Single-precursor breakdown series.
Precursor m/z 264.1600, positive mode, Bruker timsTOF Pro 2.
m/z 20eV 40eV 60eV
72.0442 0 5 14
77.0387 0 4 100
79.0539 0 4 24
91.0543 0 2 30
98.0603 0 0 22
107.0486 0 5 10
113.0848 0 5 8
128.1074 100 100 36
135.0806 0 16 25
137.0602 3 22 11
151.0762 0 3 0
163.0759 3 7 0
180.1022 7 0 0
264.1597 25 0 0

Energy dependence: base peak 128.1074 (C7H14NO+) at low CE -> 77.0387 (C6H5+) at high CE.
{"adduct": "[M+H]+", "fragments": "137.0602 C8H9O2+; 135.0806 C9H11O+; 128.1074 C7H14NO+; 107.0486 C7H7O+; 98.0603 C5H8NO+; 91.0543 C7H7+; 79.0539 C6H7+; 77.0387 C6H5+", "formula": "C15H21NO3", "smiles": "COc1ccc2c(c1)OCCN(C(=O)C(C)(C)C)C2"}
